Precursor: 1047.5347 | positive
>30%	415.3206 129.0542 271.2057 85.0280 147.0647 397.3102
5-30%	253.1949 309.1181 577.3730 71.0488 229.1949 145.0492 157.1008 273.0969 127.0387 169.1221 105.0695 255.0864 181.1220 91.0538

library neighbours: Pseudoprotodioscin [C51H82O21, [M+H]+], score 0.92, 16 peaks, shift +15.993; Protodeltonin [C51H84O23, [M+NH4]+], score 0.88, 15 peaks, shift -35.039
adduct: [M+H]+
formula: C51H82O22
precursor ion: C51H83O22+
rdbe: 11
class: Lipids and lipid-like molecules > Steroids and steroid derivatives
np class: Terpenoids; Steroids; Furostane steroids
name: Pseudoprotogracillin
smiles: C1(CCC(C)COC2OC(CO)C(O)C(O)C2O)=C(C)C2C(CC3C4CC=C5CC(OC6OC(CO)C(O)C(OC7OC(CO)C(O)C(O)C7O)C6OC6OC(C)C(O)C(O)C6O)CCC5(C)C4CCC32C)O1
reported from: Dioscorea futschauensis
instrument: Orbitrap ID-X
collision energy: merged NCE 15/20/60
